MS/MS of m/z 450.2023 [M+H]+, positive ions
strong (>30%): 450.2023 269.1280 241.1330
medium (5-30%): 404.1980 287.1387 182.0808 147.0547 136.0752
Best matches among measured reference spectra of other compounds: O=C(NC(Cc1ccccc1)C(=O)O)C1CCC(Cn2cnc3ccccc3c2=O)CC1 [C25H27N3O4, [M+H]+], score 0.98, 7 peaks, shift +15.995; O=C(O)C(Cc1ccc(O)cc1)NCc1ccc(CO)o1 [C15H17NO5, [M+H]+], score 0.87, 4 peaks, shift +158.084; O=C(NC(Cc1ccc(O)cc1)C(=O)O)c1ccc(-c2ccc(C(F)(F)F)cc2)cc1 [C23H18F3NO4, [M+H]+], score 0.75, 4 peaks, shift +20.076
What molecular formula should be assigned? C25H27N3O5
Which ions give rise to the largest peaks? 404.1980 C24H26N3O3+; 269.1280 C16H17N2O2+; 241.1330 C15H17N2O+; 182.0808 C9H12NO3+; 147.0547 C8H7N2O+; 136.0752 C8H10NO+
Which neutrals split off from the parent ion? CH2O2 (formic acid (or H2O + CO)) to 404.1980
Fingerprint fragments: 136.0752 = tyrosine immonium
Suggested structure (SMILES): O=C(NC(Cc1ccc(O)cc1)C(=O)O)C1CCC(Cn2cnc3ccccc3c2=O)CC1
Instrument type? Orbitrap ID-X
Collision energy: NCE 20%
